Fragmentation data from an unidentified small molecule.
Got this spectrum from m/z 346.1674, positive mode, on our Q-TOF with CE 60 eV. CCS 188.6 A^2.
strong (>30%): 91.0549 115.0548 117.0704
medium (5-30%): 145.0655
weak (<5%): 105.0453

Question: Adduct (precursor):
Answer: [M+H]+
Question: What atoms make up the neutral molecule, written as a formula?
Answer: C20H19N5O
Question: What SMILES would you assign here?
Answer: c1(-c2cccnc2)nnc2n1CCN(C(=O)c1cccc3c1CCC3)C2
